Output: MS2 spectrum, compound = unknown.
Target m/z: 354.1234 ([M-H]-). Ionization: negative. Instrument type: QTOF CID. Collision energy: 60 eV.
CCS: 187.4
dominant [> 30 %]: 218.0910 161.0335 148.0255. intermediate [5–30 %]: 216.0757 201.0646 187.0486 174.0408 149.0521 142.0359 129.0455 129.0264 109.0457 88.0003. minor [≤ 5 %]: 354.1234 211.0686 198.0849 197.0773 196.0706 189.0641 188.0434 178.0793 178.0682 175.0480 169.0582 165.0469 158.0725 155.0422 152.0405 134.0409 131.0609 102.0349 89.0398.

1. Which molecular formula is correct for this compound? C17H17F4N3O
2. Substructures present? amide, benzene ring, piperidine, imidazole, trifluoromethyl, aryl fluoride
3. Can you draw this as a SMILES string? Cc1ccc(F)cc1C(=O)N1CCCC(c2ncc(C(F)(F)F)[nH]2)C1
